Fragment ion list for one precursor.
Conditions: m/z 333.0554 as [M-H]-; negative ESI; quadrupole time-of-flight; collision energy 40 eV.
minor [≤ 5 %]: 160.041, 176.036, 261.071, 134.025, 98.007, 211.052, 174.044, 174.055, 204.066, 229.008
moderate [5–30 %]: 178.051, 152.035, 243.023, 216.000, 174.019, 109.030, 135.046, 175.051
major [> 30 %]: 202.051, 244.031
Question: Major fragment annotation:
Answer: 243.023 C12H7N2O2S-, 178.051 C9H8NO3-, 152.035 C7H6NO3-
Question: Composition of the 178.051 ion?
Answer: C9H8NO3-
Question: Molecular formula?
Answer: C15H14N2O5S
Question: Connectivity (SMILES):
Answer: O=C(O)c1csc(CCNC(=O)c2cccc3c2OCCO3)n1
